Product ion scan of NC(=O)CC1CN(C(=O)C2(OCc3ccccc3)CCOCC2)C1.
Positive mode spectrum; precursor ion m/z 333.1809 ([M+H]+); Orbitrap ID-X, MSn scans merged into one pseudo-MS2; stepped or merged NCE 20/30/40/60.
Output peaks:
strong (>30%): 65.0386 [C5H5+] 91.0541 [C7H7+] 225.1235 [C11H17N2O3+]
medium (5-30%): 55.0542 [C4H7+] 98.0600 [C5H8NO+] 110.0600 [C6H8NO+] 127.0865 [C6H11N2O+] 150.0913 [C9H12NO+] 195.1128 [C10H15N2O2+] 333.1807 [C18H25N2O4+]
weak (<5%): 44.0131 [CH2NO+] 53.0385 [C4H5+] 63.0229 [C5H3+] 83.0490 [C5H7O+] 115.0865 [C5H11N2O+] 116.0706 [C5H10NO2+]
